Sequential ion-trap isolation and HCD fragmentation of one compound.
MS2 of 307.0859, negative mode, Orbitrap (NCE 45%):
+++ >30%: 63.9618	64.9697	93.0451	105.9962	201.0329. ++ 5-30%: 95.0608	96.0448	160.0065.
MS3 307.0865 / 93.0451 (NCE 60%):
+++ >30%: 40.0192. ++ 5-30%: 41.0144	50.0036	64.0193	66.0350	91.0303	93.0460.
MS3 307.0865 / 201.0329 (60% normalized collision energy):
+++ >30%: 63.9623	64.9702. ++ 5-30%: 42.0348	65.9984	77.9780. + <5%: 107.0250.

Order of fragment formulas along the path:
C13H15N4O3S-, minus C8H10N2O3S gives C5H5N2-
C13H15N4O3S-, minus C6H6N2 gives C7H9N2O3S-
Adduct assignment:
[M-H]-
What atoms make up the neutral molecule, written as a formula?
C13H16N4O3S
Output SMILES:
Cc1noc(C)c1S(=O)(=O)NC1CN(c2ccccn2)C1
